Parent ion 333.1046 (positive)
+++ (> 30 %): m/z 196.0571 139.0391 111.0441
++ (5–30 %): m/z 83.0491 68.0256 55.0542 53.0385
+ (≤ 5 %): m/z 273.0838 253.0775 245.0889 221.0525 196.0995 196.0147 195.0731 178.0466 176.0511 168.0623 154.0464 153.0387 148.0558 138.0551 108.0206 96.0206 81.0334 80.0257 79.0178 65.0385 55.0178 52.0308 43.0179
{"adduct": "[M+H]+", "candidate_formulas": "C17H14F2N2O3 (+0.2 ppm), C9H16ClF3N6O2 (-0.6 ppm), C9H21FN4O4S2 (-4.5 ppm); 42 CHNOPSFCl formulas within 5 ppm", "formula": "C17H14F2N2O3", "fragments": "139.0391 C7H7O3+, 111.0441 C6H7O2+, 55.0542 C4H7+", "groups": "amide; methoxy; benzene ring; pyridine; furan; aryl fluoride", "smiles": "C(=O)(Nc1cc(C)nc2c(F)cc(F)cc12)c1ccc(COC)o1", "instrument": "Orbitrap ID-X", "collision_energy": "NCE 60%"}
